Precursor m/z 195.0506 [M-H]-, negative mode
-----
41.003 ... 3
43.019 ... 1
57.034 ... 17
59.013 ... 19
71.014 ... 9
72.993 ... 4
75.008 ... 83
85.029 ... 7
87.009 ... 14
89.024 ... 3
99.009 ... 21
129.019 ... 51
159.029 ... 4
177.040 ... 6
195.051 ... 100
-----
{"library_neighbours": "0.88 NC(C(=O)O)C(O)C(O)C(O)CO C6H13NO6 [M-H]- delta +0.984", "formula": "C6H12O7", "precursor_ion": "C6H11O7-", "fragments": "129.019 C5H5O4-, 99.009 C4H3O3-, 75.008 C2H3O3-, 59.013 C2H3O2-, 57.034 C3H5O-", "diagnostic_ions": "59.013 = acetate or sugar cross-ring ion", "np_class": "Carbohydrates; Saccharides; Monosaccharides", "groups": "carboxylic acid, alcohol", "smiles": "O=C(O)C(O)C(O)C(O)C(O)CO", "name": "gluconic acid", "reported_from": "Escherichia coli, Arabidopsis thaliana and 6 more", "instrument": "Orbitrap ID-X, MSn scans merged into one pseudo-MS2", "collision_energy": "merged NCE 20/30/40/60"}
